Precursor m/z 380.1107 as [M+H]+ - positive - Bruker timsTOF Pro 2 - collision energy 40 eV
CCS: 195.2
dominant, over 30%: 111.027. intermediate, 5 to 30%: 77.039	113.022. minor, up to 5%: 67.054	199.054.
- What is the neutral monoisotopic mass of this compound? 379.1024
- Ion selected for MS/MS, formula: C17H22N3O3S2+
- Which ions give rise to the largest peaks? 111.027 C6H7S+; 77.039 C6H5+
- What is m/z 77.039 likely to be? C6H5+
- Neutral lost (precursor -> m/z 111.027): C11H15N3O3S
- Peaks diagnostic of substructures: 77.039 = phenyl
- Which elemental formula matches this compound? C17H21N3O3S2
- Any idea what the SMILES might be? CC(c1cccs1)N(C)CC(=O)N1CCc2cc(S(N)(=O)=O)ccc21
